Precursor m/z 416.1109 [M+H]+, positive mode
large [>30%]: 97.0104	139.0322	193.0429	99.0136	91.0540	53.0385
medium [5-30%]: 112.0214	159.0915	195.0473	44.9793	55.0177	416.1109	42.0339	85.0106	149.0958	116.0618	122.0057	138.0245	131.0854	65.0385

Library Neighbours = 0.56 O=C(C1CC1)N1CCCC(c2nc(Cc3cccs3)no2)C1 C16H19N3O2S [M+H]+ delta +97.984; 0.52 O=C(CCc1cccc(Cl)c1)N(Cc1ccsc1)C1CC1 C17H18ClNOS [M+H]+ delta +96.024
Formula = C20H21N3O3S2
Fragments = 195.0473 C10H11O2S+, 193.0429 C9H9N2OS+, 139.0322 C6H7N2S+, 112.0214 C5H6NS+, 97.0104 C5H5S+, 91.0540 C7H7+, 53.0385 C4H5+, 42.0339 C2H4N+
Smiles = O=S(=O)(c1ccc2c(c1)CCCC2)N1CC(c2nc(Cc3cccs3)no2)C1
Instrument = Orbitrap ID-X, MSn scans merged into one pseudo-MS2
Collision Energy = merged NCE 20/30/40/60
